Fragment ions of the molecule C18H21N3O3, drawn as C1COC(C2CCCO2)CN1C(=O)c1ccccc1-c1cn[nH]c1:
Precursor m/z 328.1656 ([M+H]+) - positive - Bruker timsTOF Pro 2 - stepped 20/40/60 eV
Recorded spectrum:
89.039 : 10, 115.054 : 2, 116.050 : 25, 142.053 : 2, 143.061 : 7,
144.045 : 2, 153.045 : 33, 171.056 : 100, 328.166 : 16
